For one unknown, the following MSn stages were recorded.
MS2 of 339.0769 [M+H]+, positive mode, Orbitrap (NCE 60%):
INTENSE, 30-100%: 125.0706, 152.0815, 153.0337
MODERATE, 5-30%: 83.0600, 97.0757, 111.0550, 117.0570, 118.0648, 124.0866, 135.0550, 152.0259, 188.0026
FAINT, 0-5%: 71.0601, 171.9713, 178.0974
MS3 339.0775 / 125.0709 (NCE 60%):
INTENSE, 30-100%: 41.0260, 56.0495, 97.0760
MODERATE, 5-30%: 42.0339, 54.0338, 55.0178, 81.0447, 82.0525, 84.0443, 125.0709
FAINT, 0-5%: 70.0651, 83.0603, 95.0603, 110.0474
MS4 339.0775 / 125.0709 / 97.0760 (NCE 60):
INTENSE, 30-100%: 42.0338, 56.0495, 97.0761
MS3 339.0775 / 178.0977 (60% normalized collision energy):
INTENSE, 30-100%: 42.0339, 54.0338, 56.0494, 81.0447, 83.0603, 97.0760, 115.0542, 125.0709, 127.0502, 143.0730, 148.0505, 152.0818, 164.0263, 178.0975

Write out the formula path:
C15H17Cl2N4O+, minus C6H5Cl2N gives C9H12N3O+
1. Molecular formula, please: C15H16Cl2N4O
2. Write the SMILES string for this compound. c1(N2CCN(c3cccc(Cl)c3Cl)CC2)nccn(C)c1=O
